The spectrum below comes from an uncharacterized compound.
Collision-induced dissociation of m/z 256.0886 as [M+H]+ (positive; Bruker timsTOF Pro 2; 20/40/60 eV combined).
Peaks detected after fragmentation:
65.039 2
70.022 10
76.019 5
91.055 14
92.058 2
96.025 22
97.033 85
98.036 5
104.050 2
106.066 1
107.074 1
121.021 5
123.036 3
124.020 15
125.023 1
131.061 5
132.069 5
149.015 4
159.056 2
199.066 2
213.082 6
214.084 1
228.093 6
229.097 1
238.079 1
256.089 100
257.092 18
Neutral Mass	255.0808
Precursor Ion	C14H11FN3O+
Fragments	228.093 C13H11FN3+, 149.015 C7H2FN2O+, 132.069 C8H8N2+, 131.061 C8H7N2+, 97.033 C5H4FN+, 96.025 C5H3FN+, 76.019 C5H2N+
Neutral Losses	CO (carbon monoxide) to 228.093
Formula	C14H10FN3O
Rdbe	11
Groups	benzene ring; pyridine; aryl fluoride
Smiles	Cc1ccc(-c2noc(-c3cncc(F)c3)n2)cc1
